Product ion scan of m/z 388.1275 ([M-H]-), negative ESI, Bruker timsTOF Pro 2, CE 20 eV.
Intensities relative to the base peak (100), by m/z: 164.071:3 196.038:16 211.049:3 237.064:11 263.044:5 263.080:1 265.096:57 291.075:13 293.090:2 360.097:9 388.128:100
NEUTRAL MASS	389.1351
FORMULA	C20H18F3N3O2
FRAGMENTS	291.075 C15H10F3N2O-, 265.096 C14H12F3N2-, 196.038 C10H5F3N-
GROUPS	amide; benzene ring; pyridine; pyrrolidine; furan; trifluoromethyl
SMILES	O=C(NCc1ccco1)C1CCCN1c1ccnc2cc(C(F)(F)F)ccc12
